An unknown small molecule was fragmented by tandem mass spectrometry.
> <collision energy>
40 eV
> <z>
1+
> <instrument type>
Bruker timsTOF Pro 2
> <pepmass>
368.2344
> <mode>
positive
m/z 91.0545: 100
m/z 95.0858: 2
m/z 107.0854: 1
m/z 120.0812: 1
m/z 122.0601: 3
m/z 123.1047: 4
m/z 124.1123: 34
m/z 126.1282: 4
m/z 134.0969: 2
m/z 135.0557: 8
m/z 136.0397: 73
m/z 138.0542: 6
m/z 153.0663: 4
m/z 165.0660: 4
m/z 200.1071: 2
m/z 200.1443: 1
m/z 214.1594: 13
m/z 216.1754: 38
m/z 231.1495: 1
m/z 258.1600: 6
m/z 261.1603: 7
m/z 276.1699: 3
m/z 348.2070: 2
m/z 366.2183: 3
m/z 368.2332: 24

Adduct [M+H]+ -> M = 368.2344 - 1.0073 = 367.2271 Da
How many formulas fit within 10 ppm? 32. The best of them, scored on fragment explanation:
C19H30FN3O3 0.0 ppm, 95%
C15H29N9S +1.3 ppm, 94%
C22H29N3O2 +3.1 ppm, 97%
C19H33N3O2S -6.1 ppm, 94%
Candidate C22H29N3O2 preferred (+3.1 ppm, RDBE 10); candidates such as C19H30FN3O3 achieve the same coverage only with more heteroatom kinds.
Observed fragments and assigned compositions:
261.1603 C15H21N2O2+, loss of C7H9N
258.1600 C15H20N3O+, loss of C7H10O
216.1754 C15H22N+, loss of C7H8N2O2
214.1594 C15H20N+, loss of C7H10N2O2
138.0542 C7H8NO2+, loss of C15H22N2
136.0397 C7H6NO2+, loss of C15H24N2
135.0557 C7H7N2O+, loss of C15H23NO
124.1123 C8H14N+, loss of C14H16N2O2
91.0545 C7H7+, loss of C15H23N3O2; benzyl/tropylium
All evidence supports C22H29N3O2 with the connectivity O=c1c(C(=O)NCC2(CC)CCN(Cc3ccccc3)CC2)cccn1C.
